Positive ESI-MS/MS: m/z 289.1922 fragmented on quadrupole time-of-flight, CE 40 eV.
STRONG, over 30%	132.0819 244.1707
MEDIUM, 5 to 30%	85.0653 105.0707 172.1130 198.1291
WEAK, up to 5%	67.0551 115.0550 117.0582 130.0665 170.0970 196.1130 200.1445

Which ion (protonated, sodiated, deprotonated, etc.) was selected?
[M+H]+
Mass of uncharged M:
288.1838
What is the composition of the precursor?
C17H25N2O2+
Major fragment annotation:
244.1707 C16H22NO+; 198.1291 C14H16N+; 172.1130 C12H14N+; 132.0819 C9H10N+; 85.0653 C5H9O+
Suggest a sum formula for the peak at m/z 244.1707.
C16H22NO+
Which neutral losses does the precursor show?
CH3NO (formamide (or NH3 + CO)) to 244.1707
Molecular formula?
C17H24N2O2
What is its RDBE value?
7
Functional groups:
amide; tertiary amine; benzene ring
Canonical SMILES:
CCOC1CC(CN2CCc3ccccc3C2C(N)=O)C1
